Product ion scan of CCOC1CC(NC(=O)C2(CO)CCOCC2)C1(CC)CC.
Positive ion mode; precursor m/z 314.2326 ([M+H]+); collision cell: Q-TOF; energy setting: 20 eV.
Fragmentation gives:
high, >30%: [126.128 [C8H16N+] 314.233 [C17H32NO4+]]
mid, 5-30%: [109.101 [C8H13+] 115.076 [C6H11O2+] 155.144 [C10H19O+] 172.170 [C10H22NO+] 268.191 [C15H26NO3+]]
